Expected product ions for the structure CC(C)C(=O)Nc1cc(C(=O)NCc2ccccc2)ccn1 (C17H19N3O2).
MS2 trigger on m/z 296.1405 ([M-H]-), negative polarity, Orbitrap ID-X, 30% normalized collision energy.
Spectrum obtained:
+++ (> 30 %): 163.0869 [C9H11N2O-]	93.0452 [C5H5N2-]. ++ (5–30 %): 226.0977 [C13H12N3O-]	296.1394 [C17H18N3O2-]. + (≤ 5 %): 104.0501 [C7H6N-].
